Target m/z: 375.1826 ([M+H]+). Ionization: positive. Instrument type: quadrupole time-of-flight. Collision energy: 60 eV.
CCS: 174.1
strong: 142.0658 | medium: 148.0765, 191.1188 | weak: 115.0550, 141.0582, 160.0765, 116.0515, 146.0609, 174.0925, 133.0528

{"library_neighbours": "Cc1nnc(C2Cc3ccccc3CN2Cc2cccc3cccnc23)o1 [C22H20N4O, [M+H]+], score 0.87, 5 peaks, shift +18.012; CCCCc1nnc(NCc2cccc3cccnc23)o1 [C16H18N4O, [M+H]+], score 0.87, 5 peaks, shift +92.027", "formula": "C22H22N4O2", "smiles": "O=C(NCc1cccc2cccnc12)N1CC2CC(C1)c1cccc(=O)n1C2"}
